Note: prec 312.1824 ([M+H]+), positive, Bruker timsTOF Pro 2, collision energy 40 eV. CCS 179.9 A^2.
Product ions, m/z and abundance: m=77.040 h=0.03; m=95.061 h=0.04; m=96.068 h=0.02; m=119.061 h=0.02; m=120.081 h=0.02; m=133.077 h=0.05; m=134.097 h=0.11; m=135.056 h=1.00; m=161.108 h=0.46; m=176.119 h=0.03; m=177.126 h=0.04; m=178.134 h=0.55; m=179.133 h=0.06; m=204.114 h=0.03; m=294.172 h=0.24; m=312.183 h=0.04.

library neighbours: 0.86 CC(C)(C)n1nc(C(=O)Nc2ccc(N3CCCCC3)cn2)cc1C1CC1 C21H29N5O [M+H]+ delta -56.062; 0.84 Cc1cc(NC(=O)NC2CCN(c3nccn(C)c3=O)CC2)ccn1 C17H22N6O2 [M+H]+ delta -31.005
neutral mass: 311.1746
formula: C17H21N5O
fragments: 178.134 C10H16N3+, 161.108 C10H13N2+, 135.056 C7H7N2O+
name: N-[5-(piperidin-1-yl)pyridin-2-yl]-1H,4H,5H,6H-cyclopenta[c]pyrazole-3-carboxamide
smiles: O=C(Nc1ccc(N2CCCCC2)cn1)c1n[nH]c2c1CCC2
